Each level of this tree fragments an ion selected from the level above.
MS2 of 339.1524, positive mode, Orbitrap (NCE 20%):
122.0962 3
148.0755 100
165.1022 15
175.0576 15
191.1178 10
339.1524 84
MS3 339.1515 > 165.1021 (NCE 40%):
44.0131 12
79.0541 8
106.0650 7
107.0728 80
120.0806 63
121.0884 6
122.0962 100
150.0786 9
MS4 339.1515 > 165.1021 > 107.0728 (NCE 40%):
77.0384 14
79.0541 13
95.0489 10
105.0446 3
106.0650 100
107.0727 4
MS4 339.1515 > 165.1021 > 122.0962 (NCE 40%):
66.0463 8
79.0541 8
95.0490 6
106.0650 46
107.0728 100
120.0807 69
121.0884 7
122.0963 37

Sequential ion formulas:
C20H23N2OS+ -(C11H10S)-> C9H13N2O+ -(C2H4NO)-> C7H9N+
C20H23N2OS+ -(C11H10S)-> C9H13N2O+ -(CHNO)-> C8H12N+
- PRECURSOR_TYPE: [M+H]+
- Proposed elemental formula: C20H22N2OS
- Annotated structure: CC(Cc1csc2ccccc12)NC(=O)c1cccc(N(C)C)c1
